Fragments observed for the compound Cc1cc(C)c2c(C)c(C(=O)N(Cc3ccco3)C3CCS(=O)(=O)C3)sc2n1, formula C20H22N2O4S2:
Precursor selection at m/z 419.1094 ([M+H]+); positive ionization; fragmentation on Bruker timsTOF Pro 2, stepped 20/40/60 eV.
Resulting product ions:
mz = [81.0336, 144.0813, 176.0535, 178.0626, 190.0692, 191.0771, 202.0695, 203.0735, 204.0498, 206.0484, 218.0872, 247.0897, 273.1060, 301.1004, 339.0829, 419.1099];
h = [396, 32, 232, 45, 35, 150, 146, 190, 444, 32, 23, 28, 95, 21, 55, 1000];
Collision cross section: 198.5
